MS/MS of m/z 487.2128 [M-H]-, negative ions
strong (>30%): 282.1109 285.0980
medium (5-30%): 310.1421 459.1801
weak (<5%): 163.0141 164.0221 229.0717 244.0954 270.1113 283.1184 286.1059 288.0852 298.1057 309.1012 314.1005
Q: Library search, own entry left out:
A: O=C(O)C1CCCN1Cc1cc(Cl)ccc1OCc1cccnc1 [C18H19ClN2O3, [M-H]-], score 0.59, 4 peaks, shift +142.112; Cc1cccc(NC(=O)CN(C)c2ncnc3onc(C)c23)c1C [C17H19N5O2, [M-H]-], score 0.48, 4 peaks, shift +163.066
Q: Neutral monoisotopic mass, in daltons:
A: 488.2206
Q: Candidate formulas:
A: C26H28F4N4O (+0.3 ppm), C28H34F2O3S (+0.8 ppm), C23H32N6O4S (-1.0 ppm); 124 CHNOPSFCl formulas within 5 ppm
Q: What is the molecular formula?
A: C23H32N6O4S
Q: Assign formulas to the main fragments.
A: 459.1801 C21H27N6O4S-
Q: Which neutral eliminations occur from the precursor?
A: C2H4 (ethylene) to 459.1801
Q: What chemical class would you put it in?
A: Benzenesulfonamides
Q: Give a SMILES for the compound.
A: CCCc1nc(C)c2c(=O)nc(-c3cc(S(=O)(=O)N4CCN(CC)CC4)ccc3OCC)[nH]n12
Q: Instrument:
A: Orbitrap ID-X
Q: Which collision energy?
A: NCE 45%
